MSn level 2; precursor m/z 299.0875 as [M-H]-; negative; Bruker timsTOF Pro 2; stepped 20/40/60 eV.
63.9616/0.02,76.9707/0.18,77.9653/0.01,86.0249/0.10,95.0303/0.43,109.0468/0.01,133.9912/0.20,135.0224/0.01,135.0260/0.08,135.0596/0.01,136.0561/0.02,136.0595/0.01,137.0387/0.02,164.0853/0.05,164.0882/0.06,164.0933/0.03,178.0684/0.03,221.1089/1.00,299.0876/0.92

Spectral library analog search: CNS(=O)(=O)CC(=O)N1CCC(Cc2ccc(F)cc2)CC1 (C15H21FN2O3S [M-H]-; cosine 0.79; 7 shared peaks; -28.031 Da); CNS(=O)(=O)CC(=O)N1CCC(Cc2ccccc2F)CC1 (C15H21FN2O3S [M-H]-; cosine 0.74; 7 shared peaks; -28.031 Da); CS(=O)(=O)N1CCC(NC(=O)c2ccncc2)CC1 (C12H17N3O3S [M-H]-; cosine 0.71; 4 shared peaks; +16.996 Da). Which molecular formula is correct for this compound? C13H17FN2O3S. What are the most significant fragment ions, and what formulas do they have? 164.0882 C10H11FN-, 135.0260 C8H4FO-, 133.9912 C3H4NO3S-, 95.0303 C6H4F-, 76.9707 CHO2S-. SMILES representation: CNS(=O)(=O)CC(=O)N1CCCC1c1cccc(F)c1. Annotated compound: 2-[2-(3-fluorophenyl)pyrrolidin-1-yl]-N-methyl-2-oxoethane-1-sulfonamide.
